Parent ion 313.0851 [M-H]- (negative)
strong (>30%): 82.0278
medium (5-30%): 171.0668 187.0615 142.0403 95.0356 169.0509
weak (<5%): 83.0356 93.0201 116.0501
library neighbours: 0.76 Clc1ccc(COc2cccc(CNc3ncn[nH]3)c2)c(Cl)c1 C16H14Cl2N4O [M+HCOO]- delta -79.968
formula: C16H15ClN4O
fragments: 187.0615 C9H7N4O-; 171.0668 C9H7N4-; 82.0278 C2H2N4-
smiles: c1ccc(Cl)cc1COc1ccccc1CNc1ncn[nH]1
name: N-{2-[(3-chlorobenzyl)oxy]benzyl}-1H-1,2,4-triazol-3-amine
instrument: Orbitrap ID-X
collision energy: NCE 60%
